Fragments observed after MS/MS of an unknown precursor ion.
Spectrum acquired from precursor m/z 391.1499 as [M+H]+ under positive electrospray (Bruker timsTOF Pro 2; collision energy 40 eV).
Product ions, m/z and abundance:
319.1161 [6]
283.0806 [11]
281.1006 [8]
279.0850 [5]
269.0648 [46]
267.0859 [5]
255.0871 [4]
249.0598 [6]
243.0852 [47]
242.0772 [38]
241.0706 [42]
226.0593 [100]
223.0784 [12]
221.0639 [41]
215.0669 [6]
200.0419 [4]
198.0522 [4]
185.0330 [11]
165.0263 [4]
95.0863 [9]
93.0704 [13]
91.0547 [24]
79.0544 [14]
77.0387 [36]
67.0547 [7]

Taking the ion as [M+H]+, the neutral mass is 391.1499 - 1.0073 = 390.1426 Da.
formula_candidates=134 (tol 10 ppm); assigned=C18H17F3N6O; error=+2.6 ppm; rdbe=12
Annotated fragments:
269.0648 C11H8F3N4O+, loss of C7H10N2
243.0852 C10H10F3N4+, loss of C8H8N2O
241.0706 C10H8F3N4+, loss of C8H10N2O
226.0593 C10H7F3N3+, loss of C8H11N3O
223.0784 C10H9F2N4+, loss of C8H9FN2O
93.0704 C7H9+, loss of C11H9F3N6O
91.0547 C7H7+, loss of C11H11F3N6O
79.0544 C6H7+, loss of C12H11F3N6O
77.0387 C6H5+, loss of C12H13F3N6O; phenyl
The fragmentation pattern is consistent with C#CCCC1(CCC(=O)Nc2cc(-c3n[nH]c(C)n3)cc(C(F)(F)F)c2)N=N1, formula C18H17F3N6O.
